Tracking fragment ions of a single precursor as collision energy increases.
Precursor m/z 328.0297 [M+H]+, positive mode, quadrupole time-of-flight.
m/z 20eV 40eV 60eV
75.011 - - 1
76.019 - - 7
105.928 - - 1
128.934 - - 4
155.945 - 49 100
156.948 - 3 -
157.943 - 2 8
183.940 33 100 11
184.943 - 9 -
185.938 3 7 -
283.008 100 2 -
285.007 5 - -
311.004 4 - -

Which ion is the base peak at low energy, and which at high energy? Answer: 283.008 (C11H12BrN2O2+) and 155.945 (C5H3BrN+), respectively.
{"fragments": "283.008 C11H12BrN2O2+; 183.940 C6H3BrNO+; 155.945 C5H3BrN+", "formula": "C12H14BrN3O3", "smiles": "n1cc(Br)cc(C(=O)N2CC(OC)CC2C(N)=O)c1"}
